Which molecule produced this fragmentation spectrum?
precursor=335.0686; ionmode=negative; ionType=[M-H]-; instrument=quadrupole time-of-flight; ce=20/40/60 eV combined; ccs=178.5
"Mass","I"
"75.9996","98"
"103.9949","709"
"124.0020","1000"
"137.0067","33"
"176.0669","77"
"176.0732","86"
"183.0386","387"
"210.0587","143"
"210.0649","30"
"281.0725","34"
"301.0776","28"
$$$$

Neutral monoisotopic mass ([M-H]-): 335.0686 + 1.0073 = 336.0759 Da
Accurate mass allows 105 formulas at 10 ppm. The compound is C13H15F3N2O3S (+1.0 ppm, 6 rings plus double bonds).
Annotated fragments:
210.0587 C10H12NO2S-, loss of C3H2F3NO
183.0386 C5H6F3N2O2-, loss of C8H8OS
137.0067 C7H5OS-, loss of C6H9F3N2O2
124.0020 C3HF3NO-, loss of C10H13NO2S
103.9949 C3F2NO-, loss of C10H14FNO2S
75.9996 C2F2N-, loss of C11H14FNO3S
It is 1-(2-{[(3-methoxyphenyl)methyl]sulfanyl}acetyl)-3-(2,2,2-trifluoroethyl)urea, C13H15F3N2O3S; SMILES string COc1cccc(CSCC(=O)NC(=O)NCC(F)(F)F)c1.
